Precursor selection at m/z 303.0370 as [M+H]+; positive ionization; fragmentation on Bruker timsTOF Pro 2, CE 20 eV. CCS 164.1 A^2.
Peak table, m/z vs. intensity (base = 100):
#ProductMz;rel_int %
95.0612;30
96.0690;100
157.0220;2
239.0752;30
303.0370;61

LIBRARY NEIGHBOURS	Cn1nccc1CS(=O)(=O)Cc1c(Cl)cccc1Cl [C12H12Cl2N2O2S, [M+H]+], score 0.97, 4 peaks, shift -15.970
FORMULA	C12H12ClFN2O2S
SMILES	Cn1nccc1CS(=O)(=O)Cc1c(F)cccc1Cl
NAME	5-{[(2-chloro-6-fluorophenyl)methanesulfonyl]methyl}-1-methyl-1H-pyrazole
